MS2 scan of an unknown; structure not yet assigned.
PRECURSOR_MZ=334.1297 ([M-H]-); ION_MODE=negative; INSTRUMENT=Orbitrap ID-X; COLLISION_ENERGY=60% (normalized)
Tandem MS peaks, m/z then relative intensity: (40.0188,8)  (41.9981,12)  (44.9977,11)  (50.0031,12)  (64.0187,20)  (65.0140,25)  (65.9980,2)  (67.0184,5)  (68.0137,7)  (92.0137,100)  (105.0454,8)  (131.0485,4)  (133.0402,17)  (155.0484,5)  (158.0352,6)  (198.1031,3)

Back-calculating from [M-H]-, 334.1297 + 1.0073 yields a neutral mass of 335.1370 Da.
We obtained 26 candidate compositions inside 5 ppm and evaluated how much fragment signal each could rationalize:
C11H22N5O5P +3.3 ppm, 98%
C18H17N5O2 -3.7 ppm, 100%
C10H18FN7O5 +4.9 ppm, 98%
Candidate C18H17N5O2 preferred (-3.7 ppm, RDBE 13); candidates such as C11H22N5O5P achieve the same coverage only with more heteroatom kinds.
Explained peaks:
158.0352 C8H4N3O-, loss of C10H12N2O
133.0402 C7H5N2O-, loss of C11H11N3O
131.0485 C7H5N3-, loss of C11H11N2O2
105.0454 C6H5N2-, loss of C12H11N3O2
67.0184 C4H3O-, loss of C14H13N5O
65.0140 C3HN2-, loss of C15H15N3O2
50.0031 C3N-, loss of C15H16N4O2
41.9981 CNO-, loss of C17H16N4O; cyanate
Best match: CC(C)n1ncc2ccc(NC(=O)c3cc(-c4ccco4)[nH]n3)cc21 [C18H17N5O2]
